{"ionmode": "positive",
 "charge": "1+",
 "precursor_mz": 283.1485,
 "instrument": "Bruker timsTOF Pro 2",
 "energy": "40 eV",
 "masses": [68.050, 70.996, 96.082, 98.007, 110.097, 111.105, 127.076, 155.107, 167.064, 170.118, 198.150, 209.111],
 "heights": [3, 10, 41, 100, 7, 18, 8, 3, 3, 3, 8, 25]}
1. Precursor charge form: [M+H]+
2. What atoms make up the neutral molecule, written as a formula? C14H22N2O2S
3. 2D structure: CCOC(=O)C1(C(C)C)CCN(Cc2cscn2)C1
